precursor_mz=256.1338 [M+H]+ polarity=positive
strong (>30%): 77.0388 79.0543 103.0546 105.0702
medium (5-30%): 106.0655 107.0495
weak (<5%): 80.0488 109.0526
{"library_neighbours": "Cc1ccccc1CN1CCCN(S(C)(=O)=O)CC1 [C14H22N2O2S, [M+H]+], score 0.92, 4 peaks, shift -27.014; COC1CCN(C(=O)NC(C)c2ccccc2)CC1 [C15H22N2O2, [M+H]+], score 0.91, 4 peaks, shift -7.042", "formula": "C16H17NO2", "smiles": "c1cc(C)cc(O)c1NC(=O)Cc1ccc(C)cc1", "instrument": "Bruker timsTOF Pro 2", "collision_energy": "60 eV", "ccs": "160.1"}
